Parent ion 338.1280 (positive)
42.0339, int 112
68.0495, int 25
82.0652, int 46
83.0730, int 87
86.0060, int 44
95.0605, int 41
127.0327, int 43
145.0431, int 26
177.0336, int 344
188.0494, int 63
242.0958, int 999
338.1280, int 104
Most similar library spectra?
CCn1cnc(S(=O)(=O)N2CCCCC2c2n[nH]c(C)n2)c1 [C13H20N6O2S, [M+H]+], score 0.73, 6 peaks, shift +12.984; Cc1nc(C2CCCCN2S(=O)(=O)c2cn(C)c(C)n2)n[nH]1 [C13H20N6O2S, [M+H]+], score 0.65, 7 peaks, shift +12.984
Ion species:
[M+H]+
Formula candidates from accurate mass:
C14H19N5O3S (-0.4 ppm), C17H15F4N3 (+1.5 ppm), C10H23F3N3O2PS (+1.9 ppm), C11H17F2N5O5 (+2.8 ppm); 29 CHNOPSFCl formulas within 5 ppm
Which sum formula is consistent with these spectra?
C14H19N5O3S
PRECURSOR_FORMULA:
C14H20N5O3S+
Key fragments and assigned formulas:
242.0958 C10H16N3O2S+, 86.0060 C3H4NS+, 83.0730 C5H9N+, 82.0652 C5H8N+, 42.0339 C2H4N+
Interpret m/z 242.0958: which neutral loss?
C4H4N2O
Moieties:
sulfonamide, piperidine, imidazole, pyrimidine
Report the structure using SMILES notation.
Cc1nc(S(=O)(=O)N2CCCC(Oc3ncccn3)C2)cn1C
MS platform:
Orbitrap ID-X
Collision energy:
stepped or merged NCE 15/20/60
